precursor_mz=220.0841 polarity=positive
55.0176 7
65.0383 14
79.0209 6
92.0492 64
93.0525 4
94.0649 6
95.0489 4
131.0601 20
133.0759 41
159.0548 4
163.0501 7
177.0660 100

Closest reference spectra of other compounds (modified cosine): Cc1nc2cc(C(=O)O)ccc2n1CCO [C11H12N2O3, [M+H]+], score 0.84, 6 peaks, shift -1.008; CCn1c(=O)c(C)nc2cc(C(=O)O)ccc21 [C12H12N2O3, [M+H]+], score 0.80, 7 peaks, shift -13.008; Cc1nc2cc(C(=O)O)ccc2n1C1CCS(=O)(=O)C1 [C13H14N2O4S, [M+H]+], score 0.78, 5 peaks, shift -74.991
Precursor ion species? [M]+
Formula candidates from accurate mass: C9H14F2N2S (+0.3 ppm), C11H12N2O3 (-0.7 ppm), C6H13ClN6O (+3.2 ppm)
What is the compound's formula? C11H12N2O3
Peak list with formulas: 177.0660 C9H9N2O2+; 133.0759 C8H9N2+; 92.0492 C6H6N+
The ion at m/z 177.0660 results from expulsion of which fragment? C2H3O
Report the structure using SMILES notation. CN1CCC(=O)Nc2cc(C(=O)O)ccc21
MS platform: Orbitrap ID-X
Which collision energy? NCE 60
